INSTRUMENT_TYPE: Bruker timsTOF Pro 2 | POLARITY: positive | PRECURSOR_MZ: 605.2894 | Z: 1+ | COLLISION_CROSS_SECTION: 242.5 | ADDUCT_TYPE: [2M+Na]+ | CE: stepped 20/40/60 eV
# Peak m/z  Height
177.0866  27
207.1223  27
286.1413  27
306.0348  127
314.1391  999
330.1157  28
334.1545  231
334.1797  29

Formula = C14H18FN5O
Fragments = 314.1391 C14H18FN5NaO+
Smiles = OCC1CCN(c2nnnn2Cc2ccccc2F)CC1
